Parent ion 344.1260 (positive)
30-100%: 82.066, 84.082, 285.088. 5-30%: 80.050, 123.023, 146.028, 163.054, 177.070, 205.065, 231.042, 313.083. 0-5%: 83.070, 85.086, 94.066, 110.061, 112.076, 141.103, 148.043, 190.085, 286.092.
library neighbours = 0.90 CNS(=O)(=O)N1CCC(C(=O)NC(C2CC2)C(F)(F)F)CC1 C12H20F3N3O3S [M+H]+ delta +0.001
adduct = [M+H]+
candidate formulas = C12H20F3N3O3S (+2.8 ppm), C17H23ClFNOS (+4.2 ppm), C13H27FNO2PS2 (-5.1 ppm), C14H27ClFNOS2 (-5.7 ppm); 70 CHNOPSFCl formulas within 10 ppm
formula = C12H20F3N3O3S
fragments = 313.083 C11H16F3N2O3S+; 285.088 C10H16F3N2O2S+; 205.065 C7H13N2O3S+; 177.070 C6H13N2O2S+; 163.054 C5H11N2O2S+; 112.076 C6H10NO+; 84.082 C5H10N+; 82.066 C5H8N+
smiles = CNS(=O)(=O)N1CCC(C(=O)NC2(C(F)(F)F)CCC2)CC1
name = 1-(methylsulfamoyl)-N-[1-(trifluoromethyl)cyclobutyl]piperidine-4-carboxamide
instrument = Bruker timsTOF Pro 2
collision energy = 40 eV
